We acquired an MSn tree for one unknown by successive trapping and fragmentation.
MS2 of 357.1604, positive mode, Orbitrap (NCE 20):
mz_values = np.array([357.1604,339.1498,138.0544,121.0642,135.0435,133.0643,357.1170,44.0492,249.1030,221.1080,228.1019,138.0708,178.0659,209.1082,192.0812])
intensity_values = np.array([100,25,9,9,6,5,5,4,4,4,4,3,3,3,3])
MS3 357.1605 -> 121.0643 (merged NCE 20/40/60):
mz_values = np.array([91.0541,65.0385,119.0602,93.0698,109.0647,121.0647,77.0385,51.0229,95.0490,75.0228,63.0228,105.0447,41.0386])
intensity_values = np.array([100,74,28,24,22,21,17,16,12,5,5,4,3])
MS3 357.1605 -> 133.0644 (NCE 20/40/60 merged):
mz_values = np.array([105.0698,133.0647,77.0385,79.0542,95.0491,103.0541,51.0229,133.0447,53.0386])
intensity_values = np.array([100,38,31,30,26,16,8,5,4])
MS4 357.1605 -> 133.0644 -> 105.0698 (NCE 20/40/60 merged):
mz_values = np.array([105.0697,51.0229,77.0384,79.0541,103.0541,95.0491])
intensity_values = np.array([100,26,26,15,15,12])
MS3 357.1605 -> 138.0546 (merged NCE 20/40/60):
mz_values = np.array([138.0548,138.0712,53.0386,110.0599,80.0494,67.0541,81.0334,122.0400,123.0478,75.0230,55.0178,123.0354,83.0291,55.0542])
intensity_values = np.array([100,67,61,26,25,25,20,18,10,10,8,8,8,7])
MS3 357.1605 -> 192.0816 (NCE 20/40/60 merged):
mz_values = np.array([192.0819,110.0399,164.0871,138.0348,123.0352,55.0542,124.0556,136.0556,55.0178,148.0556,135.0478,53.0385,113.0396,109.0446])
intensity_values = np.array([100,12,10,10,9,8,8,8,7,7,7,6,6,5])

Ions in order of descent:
C20H22FN2O3+ -(C12H13FN2O2)-> C8H9O+
C20H22FN2O3+ -(C11H13FN2O2)-> C9H9O+ -(CO)-> C8H9+
C20H22FN2O3+ -(C13H14FNO)-> C7H8NO2+
C20H22FN2O3+ -(C9H11NO2)-> C11H11FNO+
{"adduct": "[M+H]+", "formula": "C20H21FN2O3", "smiles": "Cc1ccc(OCC(=O)NCC2CC(=O)N(c3ccc(F)cc3)C2)cc1"}
